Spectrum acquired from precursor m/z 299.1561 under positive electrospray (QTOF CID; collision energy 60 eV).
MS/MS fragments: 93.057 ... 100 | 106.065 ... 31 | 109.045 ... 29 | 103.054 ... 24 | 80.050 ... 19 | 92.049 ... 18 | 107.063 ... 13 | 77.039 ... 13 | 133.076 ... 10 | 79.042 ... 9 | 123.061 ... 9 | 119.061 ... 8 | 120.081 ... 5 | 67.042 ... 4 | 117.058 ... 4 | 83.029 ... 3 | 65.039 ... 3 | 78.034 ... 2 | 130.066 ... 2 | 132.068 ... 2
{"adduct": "[M+H]+", "neutral_mass": "298.1481", "precursor_ion": "C18H20FN2O+", "fragments": "109.045 C7H6F+; 106.065 C7H8N+; 103.054 C8H7+; 93.057 C6H7N+; 80.050 C5H6N+", "diagnostic_ions": "109.045 = fluorobenzyl; 77.039 = phenyl", "formula": "C18H19FN2O", "rdbe": "10", "groups": "amide; benzene ring; pyridine; aryl fluoride", "smiles": "C(Cc1ccccc1F)C(=O)N(Cc1ccncc1)C1CC1", "name": "N-cyclopropyl-3-(2-fluorophenyl)-N-[(pyridin-4-yl)methyl]propanamide"}
